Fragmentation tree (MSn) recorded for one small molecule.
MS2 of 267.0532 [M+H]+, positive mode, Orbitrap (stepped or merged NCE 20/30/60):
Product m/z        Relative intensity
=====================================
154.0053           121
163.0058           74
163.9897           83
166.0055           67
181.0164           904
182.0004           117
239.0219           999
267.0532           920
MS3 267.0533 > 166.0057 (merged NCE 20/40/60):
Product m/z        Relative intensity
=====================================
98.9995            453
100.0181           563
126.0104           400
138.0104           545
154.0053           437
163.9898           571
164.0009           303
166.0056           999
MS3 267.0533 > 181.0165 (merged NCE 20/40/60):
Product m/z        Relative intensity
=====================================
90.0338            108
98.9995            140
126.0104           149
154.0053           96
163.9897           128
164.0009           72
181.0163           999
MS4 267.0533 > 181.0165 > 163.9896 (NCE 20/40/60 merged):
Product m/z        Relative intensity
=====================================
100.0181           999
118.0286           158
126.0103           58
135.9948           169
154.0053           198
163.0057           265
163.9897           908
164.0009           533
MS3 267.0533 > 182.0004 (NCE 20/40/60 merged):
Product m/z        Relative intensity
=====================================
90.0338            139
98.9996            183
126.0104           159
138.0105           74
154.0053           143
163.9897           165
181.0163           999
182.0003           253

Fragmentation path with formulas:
C12H12ClN2O3+ -(C4H6O2)-> C8H6ClN2O+ -(H3N)-> C8H3ClNO+
FORMULA	C12H11ClN2O3
SMILES	CCOC(=O)Cn1cnc2cc(Cl)ccc2c1=O
